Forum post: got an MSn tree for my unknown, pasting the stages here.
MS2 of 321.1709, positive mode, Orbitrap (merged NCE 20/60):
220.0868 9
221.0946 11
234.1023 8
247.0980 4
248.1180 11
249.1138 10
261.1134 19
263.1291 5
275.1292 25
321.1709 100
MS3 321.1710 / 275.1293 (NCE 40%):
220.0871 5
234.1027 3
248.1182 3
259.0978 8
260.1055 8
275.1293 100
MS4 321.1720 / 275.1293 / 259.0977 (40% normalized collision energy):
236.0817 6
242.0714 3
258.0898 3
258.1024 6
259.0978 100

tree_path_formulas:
C19H21N4O+, minus C2H6O gives C17H15N4+, minus CH4 gives C16H11N4+
Adduct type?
[M+H]+
Molecular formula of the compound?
C19H20N4O
In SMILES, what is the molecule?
c1nc(NC)ccc1-c1nc(N2CCOCC2)cc2ccccc12
